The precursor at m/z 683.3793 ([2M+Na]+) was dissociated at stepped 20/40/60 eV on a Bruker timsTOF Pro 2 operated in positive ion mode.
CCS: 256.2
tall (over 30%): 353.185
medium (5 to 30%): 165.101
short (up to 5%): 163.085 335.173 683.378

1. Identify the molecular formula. C19H26N2O3
2. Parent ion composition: C38H52N4NaO6+
3. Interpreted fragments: 165.101 C7H14N2NaO+
4. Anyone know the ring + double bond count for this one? 8
5. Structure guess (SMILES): CN(C)C(=O)C1CCCN1C(=O)COc1ccc2c(c1)CCCC2
6. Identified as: N,N-dimethyl-1-[2-(5,6,7,8-tetrahydronaphthalen-2-yloxy)acetyl]pyrrolidine-2-carboxamide
